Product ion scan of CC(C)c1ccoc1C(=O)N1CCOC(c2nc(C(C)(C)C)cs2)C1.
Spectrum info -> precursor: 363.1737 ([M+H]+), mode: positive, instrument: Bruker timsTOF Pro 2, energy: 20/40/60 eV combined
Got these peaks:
m/z | rel. int.
:--- | :---
91.054 | 0.13
109.029 | 0.13
109.065 | 0.10
136.076 | 0.10
137.060 | 0.51
180.102 | 0.11
292.137 | 0.14
363.174 | 1.00
